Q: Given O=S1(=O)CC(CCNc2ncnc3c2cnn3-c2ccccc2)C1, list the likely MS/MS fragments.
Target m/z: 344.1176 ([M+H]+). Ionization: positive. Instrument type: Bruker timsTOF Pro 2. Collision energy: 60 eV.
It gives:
{"peak_mz": [77.0386,116.0499,131.0606,141.0449,143.0605,153.0455,168.0562,170.0716,180.0568,185.0828,195.0674,197.0825,209.0834,224.0935,235.0987,236.0937], "relInt": [16,39,14,60,17,12,100,24,17,16,56,30,12,56,13,28], "annotation": ["C6H5+","","","","","","","","C11H6N3+","C10H9N4+","C11H7N4+","C11H9N4+","C12H9N4+","C12H10N5+","C14H11N4+","C13H10N5+"]}
